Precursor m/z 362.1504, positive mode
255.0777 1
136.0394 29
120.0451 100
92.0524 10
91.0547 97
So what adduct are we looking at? [M+H]+
Formula: C21H19N3O3
Key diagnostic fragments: 91.0547 = benzyl/tropylium
What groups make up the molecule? amide; benzene ring; pyridine
SMILES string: Cc1cc(=O)[nH]cc1C(=O)Nc1ccc(C(=O)NCc2ccccc2)cc1
Name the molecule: N-[4-(benzylcarbamoyl)phenyl]-4-methyl-6-oxo-1,6-dihydropyridine-3-carboxamide
MS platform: Bruker timsTOF Pro 2
CE: 40 eV
Collision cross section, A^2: 199.3
